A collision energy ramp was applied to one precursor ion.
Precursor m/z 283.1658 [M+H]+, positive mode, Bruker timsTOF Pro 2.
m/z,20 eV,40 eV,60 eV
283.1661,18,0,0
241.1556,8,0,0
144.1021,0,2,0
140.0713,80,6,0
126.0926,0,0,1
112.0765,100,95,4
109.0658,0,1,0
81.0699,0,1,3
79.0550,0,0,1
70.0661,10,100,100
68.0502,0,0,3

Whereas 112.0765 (C6H10NO+) is the most intense fragment under gentle conditions, 70.0661 (C4H8N+) prevails under harsh ones.
fragments: 140.0713 C7H10NO2+; 112.0765 C6H10NO+; 70.0661 C4H8N+
formula: C14H22N2O4
smiles: CC(=O)N1CCCC1C(=O)NC1CCC(C(=O)O)CC1
